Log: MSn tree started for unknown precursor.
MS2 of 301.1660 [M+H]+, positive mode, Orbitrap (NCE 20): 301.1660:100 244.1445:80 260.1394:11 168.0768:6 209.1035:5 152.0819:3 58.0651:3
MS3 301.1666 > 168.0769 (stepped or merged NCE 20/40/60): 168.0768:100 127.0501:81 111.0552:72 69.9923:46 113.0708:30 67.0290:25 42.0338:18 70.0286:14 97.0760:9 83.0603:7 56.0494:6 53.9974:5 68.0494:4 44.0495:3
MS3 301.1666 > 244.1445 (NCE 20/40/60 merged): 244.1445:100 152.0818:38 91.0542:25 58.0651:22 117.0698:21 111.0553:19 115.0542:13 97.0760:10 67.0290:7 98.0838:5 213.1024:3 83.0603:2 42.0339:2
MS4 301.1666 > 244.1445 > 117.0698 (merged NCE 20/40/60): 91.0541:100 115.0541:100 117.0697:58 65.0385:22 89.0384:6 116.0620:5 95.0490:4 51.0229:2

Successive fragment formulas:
C16H21N4O2+ -(C9H11N)-> C7H10N3O2+
C16H21N4O2+ -(C2H3NO)-> C14H18N3O+ -(C5H9N3O)-> C9H9+
- Which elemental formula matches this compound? C16H20N4O2
- Top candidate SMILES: Cc1nonc1C(=O)N1CCN(C)C(Cc2ccccc2)C1
